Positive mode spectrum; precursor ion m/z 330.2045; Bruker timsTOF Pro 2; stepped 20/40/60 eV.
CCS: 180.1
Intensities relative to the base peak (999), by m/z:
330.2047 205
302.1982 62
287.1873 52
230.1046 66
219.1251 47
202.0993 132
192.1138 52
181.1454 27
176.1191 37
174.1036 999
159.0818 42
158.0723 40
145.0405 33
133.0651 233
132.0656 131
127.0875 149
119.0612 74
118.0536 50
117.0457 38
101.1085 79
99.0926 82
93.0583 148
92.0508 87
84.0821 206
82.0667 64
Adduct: [M+H]+
Formula: C16H23N7O
Rdbe: 9
Smiles: CCC(Nc1nnnn1-c1ccccc1)C(=O)N1CCCC(N)C1
